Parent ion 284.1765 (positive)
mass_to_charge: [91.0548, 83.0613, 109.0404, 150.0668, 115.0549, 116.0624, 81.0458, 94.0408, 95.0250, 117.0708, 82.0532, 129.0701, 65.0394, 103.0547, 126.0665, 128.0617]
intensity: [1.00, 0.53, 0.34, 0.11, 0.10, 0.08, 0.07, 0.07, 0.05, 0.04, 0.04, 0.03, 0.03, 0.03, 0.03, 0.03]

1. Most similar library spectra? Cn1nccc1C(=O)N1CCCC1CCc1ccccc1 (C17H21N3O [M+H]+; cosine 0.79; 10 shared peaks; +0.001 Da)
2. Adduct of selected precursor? [M+H]+
3. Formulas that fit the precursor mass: C17H21N3O (+2.7 ppm), C16H26ClNO (-3.8 ppm), C12H27FNO3P (-7.2 ppm), C12H21F4N3 (+7.3 ppm); 14 CHNOPSFCl formulas within 10 ppm
4. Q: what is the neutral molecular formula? C17H21N3O
5. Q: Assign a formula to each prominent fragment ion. 109.0404 C5H5N2O+, 91.0548 C7H7+, 83.0613 C4H7N2+
6. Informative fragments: 91.0548 = benzyl/tropylium
7. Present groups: amide; benzene ring; pyrazole
8. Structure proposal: Cn1nccc1C(=O)NCC1(Cc2ccccc2)CCC1
9. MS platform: Bruker timsTOF Pro 2
10. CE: 60 eV
11. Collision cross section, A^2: 169.2
